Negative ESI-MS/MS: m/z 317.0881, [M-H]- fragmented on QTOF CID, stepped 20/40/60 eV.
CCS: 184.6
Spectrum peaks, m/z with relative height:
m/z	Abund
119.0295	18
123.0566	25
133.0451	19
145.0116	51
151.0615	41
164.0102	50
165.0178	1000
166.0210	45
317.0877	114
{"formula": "C15H15FN4OS", "smiles": "Cc1c(C(=O)NCCCn2ccnn2)sc2cccc(F)c12"}
